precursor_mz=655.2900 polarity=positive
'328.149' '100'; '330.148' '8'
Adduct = [2M+H]+
Neutral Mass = 327.1405
Formula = C18H21N3OS
Precursor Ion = C36H43N6O2S2+
Fragments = 328.149 C18H22N3OS+
Instrument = Bruker timsTOF Pro 2
Collision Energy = 20 eV
Ccs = 263.2
